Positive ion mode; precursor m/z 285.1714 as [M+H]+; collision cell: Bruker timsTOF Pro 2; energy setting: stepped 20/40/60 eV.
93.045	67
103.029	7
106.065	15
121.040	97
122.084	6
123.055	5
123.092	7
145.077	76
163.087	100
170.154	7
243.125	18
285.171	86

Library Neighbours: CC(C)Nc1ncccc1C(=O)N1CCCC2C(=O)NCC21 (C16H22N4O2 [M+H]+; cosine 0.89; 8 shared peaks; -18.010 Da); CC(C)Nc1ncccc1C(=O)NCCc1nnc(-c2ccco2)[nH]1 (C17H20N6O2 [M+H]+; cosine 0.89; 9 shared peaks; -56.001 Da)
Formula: C16H20N4O
Fragments: 243.125 C13H15N4O+, 163.087 C9H11N2O+, 145.077 C9H9N2+, 123.092 C7H11N2+, 121.040 C6H5N2O+, 106.065 C7H8N+, 103.029 C6H3N2+, 93.045 C5H5N2+
Rdbe: 9
Smiles: c1cnccc1C(C)NC(=O)c1cccnc1NC(C)C
